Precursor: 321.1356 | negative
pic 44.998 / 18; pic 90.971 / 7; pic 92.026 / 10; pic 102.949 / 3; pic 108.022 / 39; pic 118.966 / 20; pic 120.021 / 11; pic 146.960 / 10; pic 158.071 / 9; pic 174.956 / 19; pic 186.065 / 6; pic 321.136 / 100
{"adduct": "[M-H]-", "candidate_formulas": "C14H23FO7 (+0.3 ppm), C18H18N4O2 (-0.3 ppm), C15H22ClF3N2 (+1.6 ppm), C11H18N10S (-2.4 ppm), C7H21ClF2N8O2 (-4.7 ppm); 21 CHNOPSFCl formulas within 5 ppm", "formula": "C18H18N4O2", "precursor_ion": "C18H17N4O2-", "smiles": "COc1ccc(C(=O)NCc2cncc(-c3cnn(C)c3)c2)cc1", "instrument": "Orbitrap ID-X, MSn scans merged into one pseudo-MS2", "collision_energy": "NCE 20/40/45/60 merged"}
